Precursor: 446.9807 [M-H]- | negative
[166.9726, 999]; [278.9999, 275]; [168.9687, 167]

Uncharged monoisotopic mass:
447.9874
Formulas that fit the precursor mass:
C15H3ClF2N8O5 (-0.7 ppm), C20H14Cl2N2O2S2 (+1.3 ppm), C11H11ClF2N4O9S (-5.3 ppm), C16H9F4N2O5PS (-5.8 ppm); 385 CHNOPSFCl formulas within 10 ppm
Which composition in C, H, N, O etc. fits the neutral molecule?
C20H14Cl2N2O2S2
SMILES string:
O=C(NCCNC(=O)c1sc2ccccc2c1Cl)c1sc2ccccc2c1Cl
MS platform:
Bruker timsTOF Pro 2
Energy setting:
stepped 20/40/60 eV
CCS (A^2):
203.0
